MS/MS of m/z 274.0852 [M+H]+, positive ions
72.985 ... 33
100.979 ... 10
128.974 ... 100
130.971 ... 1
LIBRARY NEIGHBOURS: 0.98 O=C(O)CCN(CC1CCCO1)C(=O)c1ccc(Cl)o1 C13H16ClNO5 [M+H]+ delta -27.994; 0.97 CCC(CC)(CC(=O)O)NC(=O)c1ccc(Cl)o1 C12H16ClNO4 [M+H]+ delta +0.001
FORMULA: C12H16ClNO4
FRAGMENTS: 128.974 C5H2ClO2+, 100.979 C4H2ClO+, 72.985 C3H2Cl+
GROUPS: amide, methoxy, morpholine, furan, aryl chloride
SMILES: C(CC1COCCN1C(=O)c1ccc(Cl)o1)OC
INSTRUMENT: Bruker timsTOF Pro 2
COLLISION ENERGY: 60 eV
